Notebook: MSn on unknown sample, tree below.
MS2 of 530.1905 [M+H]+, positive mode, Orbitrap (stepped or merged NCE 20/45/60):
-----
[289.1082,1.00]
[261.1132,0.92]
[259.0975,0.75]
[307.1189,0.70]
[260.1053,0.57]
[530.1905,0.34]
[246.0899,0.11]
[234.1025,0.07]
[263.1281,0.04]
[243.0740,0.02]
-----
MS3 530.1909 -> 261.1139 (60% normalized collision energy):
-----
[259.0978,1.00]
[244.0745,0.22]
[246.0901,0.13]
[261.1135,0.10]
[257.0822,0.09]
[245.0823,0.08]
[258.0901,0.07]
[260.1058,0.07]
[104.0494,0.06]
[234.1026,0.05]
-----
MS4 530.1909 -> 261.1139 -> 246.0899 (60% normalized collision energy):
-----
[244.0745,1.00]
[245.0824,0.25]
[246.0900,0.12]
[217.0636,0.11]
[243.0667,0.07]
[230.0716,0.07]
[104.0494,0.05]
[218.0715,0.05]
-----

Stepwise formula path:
C28H23F3N7O+ -(C12H10F3N3O)-> C16H13N4+ -(CH3)-> C15H10N4+
formula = C28H22F3N7O
name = Nilotinib
smiles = Cc1cn(-c2cc(NC(=O)c3ccc(C)c(Nc4nccc(-c5cccnc5)n4)c3)cc(C(F)(F)F)c2)cn1
